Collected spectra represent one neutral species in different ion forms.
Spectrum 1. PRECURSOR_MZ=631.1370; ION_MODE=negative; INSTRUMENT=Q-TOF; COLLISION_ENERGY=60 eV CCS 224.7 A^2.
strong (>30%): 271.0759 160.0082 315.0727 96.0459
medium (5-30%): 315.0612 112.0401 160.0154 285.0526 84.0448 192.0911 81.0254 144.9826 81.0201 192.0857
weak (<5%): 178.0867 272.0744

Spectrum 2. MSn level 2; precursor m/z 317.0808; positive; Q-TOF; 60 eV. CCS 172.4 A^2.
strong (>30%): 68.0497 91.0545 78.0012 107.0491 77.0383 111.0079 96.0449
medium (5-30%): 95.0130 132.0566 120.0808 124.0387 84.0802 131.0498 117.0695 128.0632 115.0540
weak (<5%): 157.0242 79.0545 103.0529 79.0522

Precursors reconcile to 316.0721 from 631.1370 as [2M-H]-, 316.0735 from 317.0808 as [M+H]+.
- Formula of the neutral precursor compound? C12H16N2O6S
- Top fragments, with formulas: from the [2M-H]- precursor, 271.0759 C11H15N2O4S-, 160.0082 C5H6NO3S-, 112.0401 C5H6NO2-, 96.0459 C5H6NO-, 84.0448 C4H6NO-
- Record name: 3-methyl-1-[5-(methylsulfamoyl)furan-2-carbonyl]pyrrolidine-3-carboxylic acid
- Deduced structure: C1N(C(=O)c2ccc(S(=O)(=O)NC)o2)CCC1(C)C(=O)O
